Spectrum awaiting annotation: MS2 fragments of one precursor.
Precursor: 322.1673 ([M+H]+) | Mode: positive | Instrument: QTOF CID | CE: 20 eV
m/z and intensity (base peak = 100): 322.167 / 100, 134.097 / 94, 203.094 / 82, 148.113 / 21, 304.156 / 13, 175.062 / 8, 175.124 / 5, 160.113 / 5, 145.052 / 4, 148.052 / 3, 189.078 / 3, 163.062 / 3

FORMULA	C18H19N5O
SMILES	CC1CN(C)c2ccccc2CN1C(=O)c1nccn2ccnc12
